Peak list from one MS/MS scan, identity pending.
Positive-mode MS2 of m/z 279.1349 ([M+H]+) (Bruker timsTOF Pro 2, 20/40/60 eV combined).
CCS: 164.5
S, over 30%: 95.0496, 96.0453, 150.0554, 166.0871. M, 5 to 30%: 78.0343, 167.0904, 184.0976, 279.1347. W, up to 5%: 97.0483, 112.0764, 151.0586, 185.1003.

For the [M+H]+ case the neutral comes to 279.1349 - 1.0073 = 278.1276 Da.
20 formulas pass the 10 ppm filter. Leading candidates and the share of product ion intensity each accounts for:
C14H18N2O4 +3.5 ppm, 96%
C12H20F2N2OS +4.3 ppm, 54%
C12H15FN6O -5.4 ppm, 89%
C8H19N6O3P +7.2 ppm, 84%
C9H16F2N6O2 -9.6 ppm, 81%
Fragments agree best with C14H18N2O4, which has 7 rings plus double bonds and a +3.5 ppm error.
Subformula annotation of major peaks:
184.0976 C9H14NO3+, loss of C5H5NO
166.0871 C9H12NO2+, loss of C5H7NO2
150.0554 C8H8NO2+, loss of C6H11NO2
96.0453 C5H6NO+, loss of C9H13NO3
95.0496 C6H7O+, loss of C8H12N2O3
78.0343 C5H4N+, loss of C9H15NO4
Substructures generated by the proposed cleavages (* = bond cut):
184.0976 *CCC(=O)NC1CCCC1C(=O)O
166.0871 *CCC(=O)NC1CCCC1C(*)=O
150.0554 *C(=O)CCn1ccccc1=O
96.0453 *n1ccccc1=O
Formula C14H18N2O4 - structure O=C(CCn1ccccc1=O)NC1CCCC1C(=O)O.
